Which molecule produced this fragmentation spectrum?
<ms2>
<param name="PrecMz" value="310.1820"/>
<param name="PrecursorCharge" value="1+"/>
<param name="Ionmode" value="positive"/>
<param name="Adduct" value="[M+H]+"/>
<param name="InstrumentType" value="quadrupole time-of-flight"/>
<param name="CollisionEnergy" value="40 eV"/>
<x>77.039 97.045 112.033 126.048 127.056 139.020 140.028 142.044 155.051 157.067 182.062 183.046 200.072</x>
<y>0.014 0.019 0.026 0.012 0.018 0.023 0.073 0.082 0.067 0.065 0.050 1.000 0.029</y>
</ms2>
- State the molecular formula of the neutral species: C17H24FNO3
- Elucidated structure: COc1cc(F)c(C(=O)N(CC2CC2C)C(C)C)cc1OC
